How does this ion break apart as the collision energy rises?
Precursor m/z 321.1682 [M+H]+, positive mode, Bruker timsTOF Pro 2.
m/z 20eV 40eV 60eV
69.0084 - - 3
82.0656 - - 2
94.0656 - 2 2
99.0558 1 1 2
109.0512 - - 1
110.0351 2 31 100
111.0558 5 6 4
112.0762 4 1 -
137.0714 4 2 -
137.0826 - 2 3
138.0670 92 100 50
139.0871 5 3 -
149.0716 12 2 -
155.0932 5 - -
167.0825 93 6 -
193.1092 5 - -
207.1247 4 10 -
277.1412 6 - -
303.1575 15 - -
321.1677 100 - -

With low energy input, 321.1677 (C14H21N6O3+) is the prominent product ion; with high energy input, 110.0351 (C4H4N3O+) is.
1. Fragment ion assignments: 303.1575 C14H19N6O2+; 207.1247 C10H15N4O+; 167.0825 C8H11N2O2+; 149.0716 C8H9N2O+; 138.0670 C6H8N3O+; 110.0351 C4H4N3O+
2. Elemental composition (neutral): C14H20N6O3
3. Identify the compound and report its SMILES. CCn1nc(C)c(C(=O)NC2COCC2Oc2cnn(C)c2)n1
4. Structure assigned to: 2-ethyl-5-methyl-N-[(3S,4S)-4-[(1-methyl-1H-pyrazol-4-yl)oxy]oxolan-3-yl]-2H-1,2,3-triazole-4-carboxamide
